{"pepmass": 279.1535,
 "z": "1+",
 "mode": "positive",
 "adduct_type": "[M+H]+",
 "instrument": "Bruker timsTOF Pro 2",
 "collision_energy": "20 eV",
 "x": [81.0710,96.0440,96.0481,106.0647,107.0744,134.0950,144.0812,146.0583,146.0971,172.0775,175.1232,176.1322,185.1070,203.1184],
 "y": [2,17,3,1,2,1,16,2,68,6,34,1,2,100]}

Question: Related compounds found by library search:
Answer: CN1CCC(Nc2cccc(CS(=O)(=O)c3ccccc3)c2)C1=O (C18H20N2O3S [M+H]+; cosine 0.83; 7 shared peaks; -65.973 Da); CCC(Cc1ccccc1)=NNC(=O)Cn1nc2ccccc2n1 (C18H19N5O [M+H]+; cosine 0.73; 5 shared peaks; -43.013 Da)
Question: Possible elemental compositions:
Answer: C14H27ClOS (-3.2 ppm), C15H22N2OS (+3.4 ppm), C17H20F2O (-7.2 ppm); 18 CHNOPSFCl formulas within 10 ppm
Question: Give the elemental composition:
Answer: C15H22N2OS
Question: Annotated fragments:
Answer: 203.1184 C12H15N2O+; 175.1232 C11H15N2+; 146.0971 C10H12N+; 144.0812 C10H10N+; 96.0440 C5H6NO+
Question: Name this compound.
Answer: 1-methyl-3-({3-[(propan-2-ylsulfanyl)methyl]phenyl}amino)pyrrolidin-2-one
Question: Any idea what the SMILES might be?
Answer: CC(C)SCc1cccc(NC2CCN(C)C2=O)c1
